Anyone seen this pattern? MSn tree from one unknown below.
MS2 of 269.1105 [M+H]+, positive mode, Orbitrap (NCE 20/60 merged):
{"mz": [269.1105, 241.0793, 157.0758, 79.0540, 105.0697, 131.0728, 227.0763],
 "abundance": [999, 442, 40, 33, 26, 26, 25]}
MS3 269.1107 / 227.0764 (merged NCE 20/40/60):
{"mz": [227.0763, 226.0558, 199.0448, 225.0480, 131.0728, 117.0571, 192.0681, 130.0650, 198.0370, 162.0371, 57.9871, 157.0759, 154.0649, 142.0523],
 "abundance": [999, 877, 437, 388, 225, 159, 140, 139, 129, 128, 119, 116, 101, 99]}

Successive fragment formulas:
C16H17N2S+, minus C2H4N gives C14H13NS+
1. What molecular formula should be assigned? C16H16N2S
2. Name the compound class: Imidazoles
3. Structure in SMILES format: Cc1ccc(-c2cn3c4c(sc3n2)CCCC4)cc1
4. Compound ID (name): Pifithrin-Beta
